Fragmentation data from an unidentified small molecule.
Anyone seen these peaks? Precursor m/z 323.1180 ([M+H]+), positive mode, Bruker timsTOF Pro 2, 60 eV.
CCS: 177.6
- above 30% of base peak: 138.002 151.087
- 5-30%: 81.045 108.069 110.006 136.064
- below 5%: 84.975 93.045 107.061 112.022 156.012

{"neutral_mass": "322.1100", "precursor_ion": "C14H19N4O3S+", "fragments": "151.087 C8H11N2O+; 138.002 C6H4NOS+; 136.064 C7H8N2O+; 110.006 C5H4NS+; 108.069 C6H8N2+", "formula": "C14H18N4O3S", "rdbe": "8", "groups": "carboxylic acid, amide, pyrazole, thiazole", "name": "2-(2-{[1-methyl-5-(propan-2-yl)-1H-pyrazol-3-yl]formamido}ethyl)-1,3-thiazole-4-carboxylic acid", "smiles": "CC(C)c1cc(C(=O)NCCc2nc(C(=O)O)cs2)nn1C"}
